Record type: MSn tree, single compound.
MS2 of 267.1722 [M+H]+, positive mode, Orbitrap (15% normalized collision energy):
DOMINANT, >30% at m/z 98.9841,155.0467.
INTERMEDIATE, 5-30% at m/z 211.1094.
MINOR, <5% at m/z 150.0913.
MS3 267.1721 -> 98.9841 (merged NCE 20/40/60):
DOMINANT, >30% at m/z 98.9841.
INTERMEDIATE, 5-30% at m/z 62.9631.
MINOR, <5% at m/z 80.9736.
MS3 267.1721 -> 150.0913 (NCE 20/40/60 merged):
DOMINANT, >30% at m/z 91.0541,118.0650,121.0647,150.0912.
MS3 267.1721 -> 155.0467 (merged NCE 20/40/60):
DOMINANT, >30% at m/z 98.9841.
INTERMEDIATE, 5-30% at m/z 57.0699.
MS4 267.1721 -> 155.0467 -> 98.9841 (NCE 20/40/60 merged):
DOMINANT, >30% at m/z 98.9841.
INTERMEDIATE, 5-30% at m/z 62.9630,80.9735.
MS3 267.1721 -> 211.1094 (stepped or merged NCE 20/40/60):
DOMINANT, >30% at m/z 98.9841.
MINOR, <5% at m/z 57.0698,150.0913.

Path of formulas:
C12H28O4P+ -(C8H16)-> C4H12O4P+ -(C4H8)-> H4O4P+
C12H28O4P+ -(C4H8)-> C8H20O4P+
1. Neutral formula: C12H27O4P
2. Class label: Organic acids and derivatives > Organic phosphoric acids and derivatives
3. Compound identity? Tributyl phosphate
4. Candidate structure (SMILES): CCCCOP(=O)(OCCCC)OCCCC
